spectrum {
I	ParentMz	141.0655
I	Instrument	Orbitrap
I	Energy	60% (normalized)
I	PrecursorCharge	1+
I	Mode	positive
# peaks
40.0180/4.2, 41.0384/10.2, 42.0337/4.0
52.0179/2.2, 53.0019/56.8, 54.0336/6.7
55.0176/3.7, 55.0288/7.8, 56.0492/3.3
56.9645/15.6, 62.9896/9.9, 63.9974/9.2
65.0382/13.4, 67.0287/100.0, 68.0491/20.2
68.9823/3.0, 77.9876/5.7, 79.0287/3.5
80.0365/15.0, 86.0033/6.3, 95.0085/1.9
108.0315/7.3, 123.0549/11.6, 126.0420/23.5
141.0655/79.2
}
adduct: [M+H]+
formula: C6H8N2O2
smiles: CCc1cc(C(=O)O)n[nH]1
